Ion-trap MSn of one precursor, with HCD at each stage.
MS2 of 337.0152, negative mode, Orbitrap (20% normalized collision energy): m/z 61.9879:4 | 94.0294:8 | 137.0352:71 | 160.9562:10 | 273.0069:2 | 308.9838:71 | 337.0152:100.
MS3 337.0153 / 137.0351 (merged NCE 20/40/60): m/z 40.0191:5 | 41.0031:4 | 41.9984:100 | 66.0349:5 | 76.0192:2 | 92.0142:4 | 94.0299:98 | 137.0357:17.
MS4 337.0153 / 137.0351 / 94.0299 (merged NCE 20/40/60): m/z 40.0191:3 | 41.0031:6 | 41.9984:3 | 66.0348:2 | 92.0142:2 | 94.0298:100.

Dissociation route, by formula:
C15H11Cl2N2O3-, minus C9H6Cl2O gives C6H5N2O2-, minus CHNO gives C5H4NO-
PRECURSOR_TYPE: [M-H]-
Assigned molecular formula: C15H12Cl2N2O3
Proposed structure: O=C(NC1CCOc2c1ccc(Cl)c2Cl)c1cccc(=O)[nH]1
